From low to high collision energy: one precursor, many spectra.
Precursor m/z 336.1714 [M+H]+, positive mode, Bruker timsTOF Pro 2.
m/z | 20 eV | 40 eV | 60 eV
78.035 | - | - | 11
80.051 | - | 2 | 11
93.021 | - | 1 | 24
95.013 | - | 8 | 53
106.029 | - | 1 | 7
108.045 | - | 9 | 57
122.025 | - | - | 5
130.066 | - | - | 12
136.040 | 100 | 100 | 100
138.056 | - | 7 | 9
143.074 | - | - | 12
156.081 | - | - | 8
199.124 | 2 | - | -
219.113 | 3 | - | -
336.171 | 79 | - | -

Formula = C20H21N3O2
Smiles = n1cc(C(=O)N2CCC(c3c[nH]c4ccccc34)CC2)ccc1OC
Name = 3-[1-(6-methoxypyridine-3-carbonyl)piperidin-4-yl]-1H-indole
